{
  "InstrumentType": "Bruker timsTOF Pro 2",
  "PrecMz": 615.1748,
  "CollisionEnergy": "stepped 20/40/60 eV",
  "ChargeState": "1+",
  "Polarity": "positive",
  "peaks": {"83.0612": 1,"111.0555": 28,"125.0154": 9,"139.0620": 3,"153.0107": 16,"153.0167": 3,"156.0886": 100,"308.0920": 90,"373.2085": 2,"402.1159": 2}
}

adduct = [2M+H]+
formula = C13H14ClN5O2
smiles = NCCn1cc(C(=O)NC2COc3c(Cl)cccc32)nn1
name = 1-(2-aminoethyl)-N-(7-chloro-2,3-dihydro-1-benzofuran-3-yl)-1H-1,2,3-triazole-4-carboxamide
